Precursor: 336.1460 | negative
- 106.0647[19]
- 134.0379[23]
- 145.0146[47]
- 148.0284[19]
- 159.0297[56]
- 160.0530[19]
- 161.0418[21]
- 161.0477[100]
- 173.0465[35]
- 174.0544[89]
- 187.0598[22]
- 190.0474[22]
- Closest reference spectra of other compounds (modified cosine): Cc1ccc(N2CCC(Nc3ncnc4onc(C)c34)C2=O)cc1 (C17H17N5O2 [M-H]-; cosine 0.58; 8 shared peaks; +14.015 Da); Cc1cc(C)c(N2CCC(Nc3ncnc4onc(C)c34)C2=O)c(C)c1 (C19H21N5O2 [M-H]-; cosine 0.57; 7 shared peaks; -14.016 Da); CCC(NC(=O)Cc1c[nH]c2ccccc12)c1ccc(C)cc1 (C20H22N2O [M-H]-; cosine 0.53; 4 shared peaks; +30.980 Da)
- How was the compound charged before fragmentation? [M-H]-
- Mass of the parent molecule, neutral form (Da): 337.1539
- What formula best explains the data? C18H19N5O2
- Annotated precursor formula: C18H18N5O2-
- For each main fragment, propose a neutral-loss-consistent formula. 190.0474 C8H6N4O2-, 187.0598 C9H7N4O-, 173.0465 C8H5N4O-, 159.0297 C7H3N4O-, 145.0146 C6HN4O-
- Single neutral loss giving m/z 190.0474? C10H12N
- SMILES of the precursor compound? Cc1ccc(N2CCCC(Nc3ncnc4onc(C)c34)C2=O)cc1
- Best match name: 3-({3-methyl-[1,2]oxazolo[5,4-d]pyrimidin-4-yl}amino)-1-(4-methylphenyl)piperidin-2-one
- Instrument: Bruker timsTOF Pro 2
- Collision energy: 60 eV
- Collision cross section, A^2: 194.6
